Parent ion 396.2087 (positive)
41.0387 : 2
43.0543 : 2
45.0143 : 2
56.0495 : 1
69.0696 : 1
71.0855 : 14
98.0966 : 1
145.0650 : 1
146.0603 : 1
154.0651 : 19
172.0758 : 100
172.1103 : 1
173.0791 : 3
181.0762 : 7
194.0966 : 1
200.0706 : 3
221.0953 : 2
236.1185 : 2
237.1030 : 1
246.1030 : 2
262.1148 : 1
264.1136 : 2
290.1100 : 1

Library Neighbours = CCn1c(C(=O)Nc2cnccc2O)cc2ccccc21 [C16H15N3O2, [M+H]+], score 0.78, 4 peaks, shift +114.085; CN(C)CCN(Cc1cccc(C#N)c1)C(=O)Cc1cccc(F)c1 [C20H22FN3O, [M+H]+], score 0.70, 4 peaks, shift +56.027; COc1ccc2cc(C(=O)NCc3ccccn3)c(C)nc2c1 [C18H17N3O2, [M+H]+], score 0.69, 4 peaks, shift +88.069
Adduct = [M+H-H2O]+
Formula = C21H28BN3O5
Class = Amino acids, peptides, and analogues
Smiles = CC(C)CC(NC(=O)C(NC(=O)c1cccc(-c2ccccc2)n1)C(C)O)B(O)O
Name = Delanzomib
Instrument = Orbitrap ID-X
Collision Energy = NCE 60
